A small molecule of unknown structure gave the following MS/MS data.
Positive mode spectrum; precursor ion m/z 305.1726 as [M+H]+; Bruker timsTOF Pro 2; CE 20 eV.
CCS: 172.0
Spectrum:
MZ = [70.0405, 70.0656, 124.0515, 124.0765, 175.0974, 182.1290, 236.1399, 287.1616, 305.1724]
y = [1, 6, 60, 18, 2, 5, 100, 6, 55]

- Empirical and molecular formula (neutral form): C14H20N6O2
- Best-matching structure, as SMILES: CC(C)c1nc(C2CCCN2C(=O)CCn2cncn2)no1
- What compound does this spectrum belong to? 1-{2-[5-(propan-2-yl)-1,2,4-oxadiazol-3-yl]pyrrolidin-1-yl}-3-(1H-1,2,4-triazol-1-yl)propan-1-one
